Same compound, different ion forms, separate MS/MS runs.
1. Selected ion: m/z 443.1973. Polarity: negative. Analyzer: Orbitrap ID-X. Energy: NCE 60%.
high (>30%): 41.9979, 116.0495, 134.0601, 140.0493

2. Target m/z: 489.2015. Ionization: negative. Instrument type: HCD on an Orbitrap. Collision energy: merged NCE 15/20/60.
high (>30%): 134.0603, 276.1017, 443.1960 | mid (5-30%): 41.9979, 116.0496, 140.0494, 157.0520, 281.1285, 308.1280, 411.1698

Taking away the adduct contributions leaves 444.2046 from 443.1973 as [M-H]-, 444.2033 from 489.2015 as [M+HCOO]-.
Question: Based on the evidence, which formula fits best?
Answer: C27H28N2O4
Question: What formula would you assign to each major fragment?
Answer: from the [M-H]- precursor, 41.9979 CNO-
Question: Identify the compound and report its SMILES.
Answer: COC(=O)C(Cc1ccccc1)NC(=O)C(Cc1ccccc1)NC(=O)c1ccc(C)cc1
